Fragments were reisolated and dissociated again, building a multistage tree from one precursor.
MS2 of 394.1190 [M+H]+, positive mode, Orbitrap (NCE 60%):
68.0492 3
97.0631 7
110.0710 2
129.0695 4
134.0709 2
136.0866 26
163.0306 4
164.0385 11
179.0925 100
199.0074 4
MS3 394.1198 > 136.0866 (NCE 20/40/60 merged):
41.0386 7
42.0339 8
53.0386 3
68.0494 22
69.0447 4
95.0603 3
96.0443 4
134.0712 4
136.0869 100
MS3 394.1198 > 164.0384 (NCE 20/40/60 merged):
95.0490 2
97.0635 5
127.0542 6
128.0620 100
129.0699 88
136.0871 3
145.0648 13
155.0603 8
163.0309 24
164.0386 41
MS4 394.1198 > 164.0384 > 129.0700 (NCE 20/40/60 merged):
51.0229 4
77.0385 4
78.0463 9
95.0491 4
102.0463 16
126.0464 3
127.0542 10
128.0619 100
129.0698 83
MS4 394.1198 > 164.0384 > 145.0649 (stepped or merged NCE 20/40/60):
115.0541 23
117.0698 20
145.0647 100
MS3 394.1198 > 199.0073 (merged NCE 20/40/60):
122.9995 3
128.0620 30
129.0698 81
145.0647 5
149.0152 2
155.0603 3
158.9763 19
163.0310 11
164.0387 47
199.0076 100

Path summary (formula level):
C18H22Cl2N5O+ -(C11H12Cl2N2O)-> C7H10N3+
C18H22Cl2N5O+ -(C8H13ClN5O)-> C10H9Cl+ -(Cl)-> C10H9+
C18H22Cl2N5O+ -(C8H13N5O)-> C10H9Cl2+
Give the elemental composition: C18H21Cl2N5O
Compound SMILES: Cc1nc2n(n1)CC(NC(=O)N1CCCC1c1ccc(Cl)c(Cl)c1)CC2
